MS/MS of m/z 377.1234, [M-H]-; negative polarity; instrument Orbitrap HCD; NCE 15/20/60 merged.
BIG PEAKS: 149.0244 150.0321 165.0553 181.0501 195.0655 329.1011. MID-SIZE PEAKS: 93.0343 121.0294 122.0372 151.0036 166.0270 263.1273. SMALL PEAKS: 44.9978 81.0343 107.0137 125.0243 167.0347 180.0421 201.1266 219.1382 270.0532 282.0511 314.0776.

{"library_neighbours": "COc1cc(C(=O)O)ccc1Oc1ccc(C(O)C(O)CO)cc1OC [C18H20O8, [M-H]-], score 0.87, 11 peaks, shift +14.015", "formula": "C19H22O8", "fragments": "329.1011 C18H17O6-; 195.0655 C10H11O4-; 181.0501 C9H9O4-; 165.0553 C9H9O3-; 150.0321 C8H6O3-", "class": "Lignans, neolignans and related compounds", "groups": "ester; phenol; alcohol; methoxy; benzene ring", "smiles": "COC(=O)c1ccc(OC(CO)C(O)c2ccc(O)c(OC)c2)c(OC)c1"}
